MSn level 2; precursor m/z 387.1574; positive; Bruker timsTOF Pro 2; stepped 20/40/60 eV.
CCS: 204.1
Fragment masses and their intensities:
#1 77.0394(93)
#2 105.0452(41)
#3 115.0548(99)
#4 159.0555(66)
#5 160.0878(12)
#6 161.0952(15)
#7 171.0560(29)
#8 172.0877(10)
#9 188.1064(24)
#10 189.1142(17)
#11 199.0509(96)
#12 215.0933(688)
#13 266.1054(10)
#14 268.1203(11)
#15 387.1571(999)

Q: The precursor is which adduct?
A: [M+H]+
Q: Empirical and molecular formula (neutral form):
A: C21H18N6O2
Q: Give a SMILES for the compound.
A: c1ccc(-c2nnc(C)n2C)cc1NC(=O)c1ccc(=O)n(-c2ccccc2)n1
Q: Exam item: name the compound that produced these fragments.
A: N-[3-(4,5-dimethyl-4H-1,2,4-triazol-3-yl)phenyl]-6-oxo-1-phenyl-1,6-dihydropyridazine-3-carboxamide
